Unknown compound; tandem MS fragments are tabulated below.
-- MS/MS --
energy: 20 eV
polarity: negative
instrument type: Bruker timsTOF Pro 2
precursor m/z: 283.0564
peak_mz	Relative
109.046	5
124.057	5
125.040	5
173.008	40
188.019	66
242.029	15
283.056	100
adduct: [M-H]-
formula: C12H13FN2O3S
smiles: Cc1cc(F)cc(S(=O)(=O)NCc2cc(C)no2)c1
